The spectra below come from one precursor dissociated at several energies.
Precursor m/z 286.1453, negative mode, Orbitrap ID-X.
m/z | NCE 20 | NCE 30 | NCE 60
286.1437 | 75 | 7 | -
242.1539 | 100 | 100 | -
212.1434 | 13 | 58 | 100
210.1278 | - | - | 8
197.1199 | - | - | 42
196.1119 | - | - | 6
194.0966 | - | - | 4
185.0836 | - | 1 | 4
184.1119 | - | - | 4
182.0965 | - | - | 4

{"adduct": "[M-H]-", "fragments": "242.1539 C16H20NO-", "formula": "C17H21NO3", "smiles": "CCc1cccc2c3c([nH]c12)C(CC)(CC(=O)O)OCC3", "name": "etodolac"}
